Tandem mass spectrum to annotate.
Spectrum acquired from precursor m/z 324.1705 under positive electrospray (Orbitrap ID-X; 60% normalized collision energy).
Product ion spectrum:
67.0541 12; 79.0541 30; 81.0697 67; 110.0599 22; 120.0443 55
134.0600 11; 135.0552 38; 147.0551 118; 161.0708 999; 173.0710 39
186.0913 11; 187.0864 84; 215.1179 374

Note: [M+H]+ assumed; M = 324.1705 - 1.0073 = 323.1632 Da.
With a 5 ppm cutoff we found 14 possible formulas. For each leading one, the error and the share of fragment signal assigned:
C19H21N3O2 -0.5 ppm, 100%
C9H19F2N9O2 +0.8 ppm, 34%
C10H23FN7O2P -0.8 ppm, 34%
C16H22FN3O3 -4.0 ppm, 100%
C12H18FN9O +4.3 ppm, 100%
Equal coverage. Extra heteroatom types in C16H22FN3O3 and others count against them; C19H21N3O2 stands (-0.5 ppm, RDBE 11).
Consistent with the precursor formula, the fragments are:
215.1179 C13H15N2O+, loss of C6H7NO
187.0864 C11H11N2O+, loss of C8H11NO
173.0710 C10H9N2O+, loss of C9H13NO
161.0708 C9H9N2O+, loss of C10H13NO
147.0551 C8H7N2O+, loss of C11H15NO
135.0552 C7H7N2O+, loss of C12H15NO
120.0443 C7H6NO+, loss of C12H16N2O
81.0697 C6H9+, loss of C13H13N3O2
79.0541 C6H7+, loss of C13H15N3O2
Answer: C19H21N3O2, Cc1cc(OCC2CCCN(c3nc4ccccc4o3)C2)ccn1
